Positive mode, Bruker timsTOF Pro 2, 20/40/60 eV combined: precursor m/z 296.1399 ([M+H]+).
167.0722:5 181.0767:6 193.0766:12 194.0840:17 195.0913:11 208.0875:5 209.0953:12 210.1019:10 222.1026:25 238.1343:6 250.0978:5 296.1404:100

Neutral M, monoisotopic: 295.1321. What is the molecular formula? C17H17N3O2. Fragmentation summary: 222.1026 C14H12N3+; 194.0840 C13H10N2+; 193.0766 C13H9N2+. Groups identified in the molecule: amide; benzene ring; pyrazole. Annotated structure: CCOCC(=O)Nc1ccc(-n2ncc3ccccc32)cc1. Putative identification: 2-ethoxy-N-[4-(1H-indazol-1-yl)phenyl]acetamide.
